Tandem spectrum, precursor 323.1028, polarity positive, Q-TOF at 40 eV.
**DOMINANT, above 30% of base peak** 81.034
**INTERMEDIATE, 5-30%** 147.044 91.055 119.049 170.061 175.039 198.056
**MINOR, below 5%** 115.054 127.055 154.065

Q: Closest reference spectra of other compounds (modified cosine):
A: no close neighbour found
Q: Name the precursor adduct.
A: [M+H]+
Q: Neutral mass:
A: 322.0954
Q: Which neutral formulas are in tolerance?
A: C18H14N2O4 (+0.5 ppm), C10H19ClN6O2S (-7.3 ppm), C18H15ClN4 (-9.3 ppm); 73 CHNOPSFCl formulas within 10 ppm
Q: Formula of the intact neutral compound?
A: C18H14N2O4
Q: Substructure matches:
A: amide, nitrile, benzene ring, furan
Q: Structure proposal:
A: N#Cc1cccc(OCc2ccoc2C(=O)NCc2ccco2)c1
